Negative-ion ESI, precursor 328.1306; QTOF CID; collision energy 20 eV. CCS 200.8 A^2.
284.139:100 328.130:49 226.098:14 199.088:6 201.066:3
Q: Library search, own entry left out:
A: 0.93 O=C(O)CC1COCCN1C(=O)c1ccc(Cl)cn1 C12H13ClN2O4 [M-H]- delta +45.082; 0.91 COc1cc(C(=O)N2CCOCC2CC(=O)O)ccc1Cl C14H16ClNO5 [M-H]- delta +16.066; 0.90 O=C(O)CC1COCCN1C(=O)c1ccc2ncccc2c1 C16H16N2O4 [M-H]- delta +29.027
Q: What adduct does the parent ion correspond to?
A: [M-H]-
Q: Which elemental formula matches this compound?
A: C17H19N3O4
Q: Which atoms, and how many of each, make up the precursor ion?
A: C17H18N3O4-
Q: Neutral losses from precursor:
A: CO2 (carbon dioxide) to 284.139
Q: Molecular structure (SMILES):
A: Cc1cnn(-c2ccc(C(=O)N3CCOCC3CC(=O)O)cc2)c1
